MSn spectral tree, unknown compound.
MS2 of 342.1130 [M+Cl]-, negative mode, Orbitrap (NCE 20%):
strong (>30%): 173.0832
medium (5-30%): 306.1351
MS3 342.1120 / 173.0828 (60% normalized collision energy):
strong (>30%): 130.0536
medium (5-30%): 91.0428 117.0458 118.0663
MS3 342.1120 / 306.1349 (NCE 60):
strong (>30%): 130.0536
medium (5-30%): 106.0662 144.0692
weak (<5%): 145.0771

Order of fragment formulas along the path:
C17H17ClN5O-, minus C8H8ClNO gives C9H9N4-
C17H17ClN5O-, minus ClH gives C17H16N5O-
Formula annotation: C17H17N5O. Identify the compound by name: DDX3-IN-1. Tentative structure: Cc1cn(-c2ccc(NC(=O)Nc3ccccc3C)cc2)nn1.
